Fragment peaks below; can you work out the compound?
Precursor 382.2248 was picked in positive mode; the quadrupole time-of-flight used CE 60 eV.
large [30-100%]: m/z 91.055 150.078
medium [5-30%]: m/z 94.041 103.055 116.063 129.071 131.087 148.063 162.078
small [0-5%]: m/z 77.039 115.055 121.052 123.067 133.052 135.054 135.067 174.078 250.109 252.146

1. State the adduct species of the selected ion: [M+H]+
2. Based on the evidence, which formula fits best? C21H27N5O2
3. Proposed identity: 2-methyl-2-[(6-{methyl[(1-phenylcyclopropyl)methyl]amino}-9H-purin-9-yl)methyl]propane-1,3-diol
4. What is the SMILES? CN(CC1(c2ccccc2)CC1)c1ncnc2c1ncn2CC(C)(CO)CO
